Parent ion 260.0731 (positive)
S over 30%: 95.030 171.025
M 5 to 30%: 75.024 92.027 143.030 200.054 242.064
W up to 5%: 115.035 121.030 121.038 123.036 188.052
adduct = [M+H]+
candidate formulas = C11H11F2NO4 (+0.8 ppm), C7H10FN7OS (+2.6 ppm), C9H16F3NS2 (-7.0 ppm), C8H11FN5O2P (+9.2 ppm); 27 CHNOPSFCl formulas within 10 ppm
formula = C11H11F2NO4
fragments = 242.064 C11H10F2NO3+, 171.025 C8H5F2O2+, 143.030 C7H5F2O+
groups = carboxylic acid; amide; benzene ring
smiles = O=C(O)CCNC(=O)c1cccc(OC(F)F)c1
instrument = Bruker timsTOF Pro 2
collision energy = stepped 20/40/60 eV
